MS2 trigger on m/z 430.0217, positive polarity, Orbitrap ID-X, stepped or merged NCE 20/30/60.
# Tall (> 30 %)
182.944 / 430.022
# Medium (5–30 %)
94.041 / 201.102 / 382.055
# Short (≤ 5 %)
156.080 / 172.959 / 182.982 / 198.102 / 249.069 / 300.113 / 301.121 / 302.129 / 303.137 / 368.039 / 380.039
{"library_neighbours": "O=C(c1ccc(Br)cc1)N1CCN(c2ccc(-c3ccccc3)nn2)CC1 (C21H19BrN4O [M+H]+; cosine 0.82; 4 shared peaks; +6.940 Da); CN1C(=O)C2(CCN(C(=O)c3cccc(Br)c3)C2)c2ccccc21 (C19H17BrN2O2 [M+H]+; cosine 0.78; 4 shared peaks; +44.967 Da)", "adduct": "[M+H]+", "formula": "C19H16BrN3O2S", "fragments": "382.055 C19H17BrN3O+, 301.121 C19H15N3O+, 182.944 C7H4BrO+", "rdbe": "13", "smiles": "Cc1ccc(-n2nc3c(c2NC(=O)c2ccccc2Br)C[S+]([O-])C3)cc1"}
